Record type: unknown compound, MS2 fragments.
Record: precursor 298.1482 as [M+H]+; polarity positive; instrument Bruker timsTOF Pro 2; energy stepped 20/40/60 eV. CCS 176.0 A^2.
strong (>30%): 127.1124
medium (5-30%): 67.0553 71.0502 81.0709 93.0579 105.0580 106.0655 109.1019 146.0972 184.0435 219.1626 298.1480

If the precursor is [M+H]+, then M = 298.1482 - 1.0073 = 297.1409 Da.
A 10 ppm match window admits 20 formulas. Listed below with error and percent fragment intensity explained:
C13H17F2N5O +2.7 ppm, 82%
C15H23NO3S +3.6 ppm, 89%
C9H24N5O2PS +7.0 ppm, 71%
m/z 219.1626 fits C15H23NO3S (as C14H21NO+) and rules out C13H17F2N5O.
Selected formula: C15H23NO3S (error +3.6 ppm, RDBE 5).
What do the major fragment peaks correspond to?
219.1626 C14H21NO+, loss of CH3O2S
184.0435 C8H10NO2S+, loss of C7H14O
127.1124 C8H15O+, loss of C7H9NO2S
109.1019 C8H13+, loss of C7H11NO3S
106.0655 C7H8N+, loss of C8H16O3S
105.0580 C7H7N+, loss of C8H17O3S
71.0502 C4H7O+, loss of C11H17NO2S
Annotation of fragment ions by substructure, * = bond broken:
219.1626 *c1ccc(NCCCC2CCCCO2)cc1
184.0435 *CNc1ccc(S(C)(=O)=O)cc1
127.1124 *CCCC1CCCCO1
106.0655 *CNc1ccc(*)cc1
Compound: 4-methanesulfonyl-N-[3-(oxan-2-yl)propyl]aniline. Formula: C15H23NO3S. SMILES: CS(=O)(=O)c1ccc(NCCCC2CCCCO2)cc1.
Why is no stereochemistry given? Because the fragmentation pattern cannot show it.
